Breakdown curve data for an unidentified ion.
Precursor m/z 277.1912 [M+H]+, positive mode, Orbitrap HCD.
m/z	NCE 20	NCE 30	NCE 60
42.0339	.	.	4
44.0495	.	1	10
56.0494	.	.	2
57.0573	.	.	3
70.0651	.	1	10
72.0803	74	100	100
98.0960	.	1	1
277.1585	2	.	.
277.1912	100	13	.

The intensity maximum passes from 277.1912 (C16H25N2O2+) at low energy to 72.0803 (C4H10N+) at high energy.
Base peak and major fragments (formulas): 72.0803 C4H10N+. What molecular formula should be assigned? C16H24N2O2. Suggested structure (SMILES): c1cc(NC(=O)C2CCCC2)cc(OCCN(C)C)c1.
